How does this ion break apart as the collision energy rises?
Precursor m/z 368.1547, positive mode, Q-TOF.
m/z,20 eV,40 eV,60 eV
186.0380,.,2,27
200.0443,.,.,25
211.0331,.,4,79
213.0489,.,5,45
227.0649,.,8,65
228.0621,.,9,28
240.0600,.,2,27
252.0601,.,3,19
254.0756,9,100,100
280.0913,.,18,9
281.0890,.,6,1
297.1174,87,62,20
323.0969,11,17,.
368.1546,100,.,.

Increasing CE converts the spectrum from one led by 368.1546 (C19H22N5OS+) to one led by 254.0756 (C14H12N3S+).
Q: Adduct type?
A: [M+H]+
Q: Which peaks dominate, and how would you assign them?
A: 323.0969 C17H15N4OS+; 297.1174 C16H17N4S+; 280.0913 C16H14N3S+; 254.0756 C14H12N3S+; 252.0601 C14H10N3S+; 240.0600 C13H10N3S+; 228.0621 C12H10N3S+; 213.0489 C12H9N2S+
Q: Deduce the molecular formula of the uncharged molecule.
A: C19H21N5OS
Q: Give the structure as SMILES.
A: C(C)NC(=O)N1CCN(c2ncnc3sc(-c4ccccc4)cc23)CC1
